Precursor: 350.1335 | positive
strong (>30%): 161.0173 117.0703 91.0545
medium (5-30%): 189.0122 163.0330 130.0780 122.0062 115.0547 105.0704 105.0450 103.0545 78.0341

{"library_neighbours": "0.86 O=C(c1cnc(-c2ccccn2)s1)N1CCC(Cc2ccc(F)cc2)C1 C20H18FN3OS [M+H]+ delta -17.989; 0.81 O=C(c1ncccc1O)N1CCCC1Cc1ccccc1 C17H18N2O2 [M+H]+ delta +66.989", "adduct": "[M+H]+", "candidate_formulas": "C20H19N3OS (+3.8 ppm), C19H21ClFNO2 (+5.0 ppm), C9H21F2N5O5S (+8.8 ppm); 74 CHNOPSFCl formulas within 10 ppm", "formula": "C20H19N3OS", "fragments": "163.0330 C8H7N2S+, 161.0173 C8H5N2S+, 130.0780 C10H10+, 117.0703 C9H9+, 115.0547 C9H7+, 105.0704 C8H9+, 91.0545 C7H7+, 78.0341 C5H4N+", "diagnostic_ions": "91.0545 = benzyl/tropylium", "groups": "amide; benzene ring; pyridine; piperidine; thiazole", "smiles": "O=C(c1cnc(-c2ccccn2)s1)N1CCC(c2ccccc2)CC1", "instrument": "Bruker timsTOF Pro 2", "collision_energy": "60 eV", "ccs": "191.8"}
